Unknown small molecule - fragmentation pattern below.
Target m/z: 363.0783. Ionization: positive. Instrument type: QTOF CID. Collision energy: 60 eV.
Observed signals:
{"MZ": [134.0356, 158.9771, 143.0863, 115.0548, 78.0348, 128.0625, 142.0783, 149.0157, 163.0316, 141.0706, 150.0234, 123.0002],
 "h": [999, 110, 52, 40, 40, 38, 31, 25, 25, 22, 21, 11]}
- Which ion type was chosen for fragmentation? [M+H]+
- formula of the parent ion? C17H17Cl2N4O+
- Fragment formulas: 158.9771 C7H5Cl2+, 143.0863 C11H11+, 134.0356 C6H4N3O+
- Molecular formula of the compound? C17H16Cl2N4O
- Structure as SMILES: Cn1ncc(C(=O)N2CCC(c3c(Cl)cccc3Cl)CC2)c1C#N
- Which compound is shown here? 4-[4-(2,6-dichlorophenyl)piperidine-1-carbonyl]-1-methyl-1H-pyrazole-5-carbonitrile
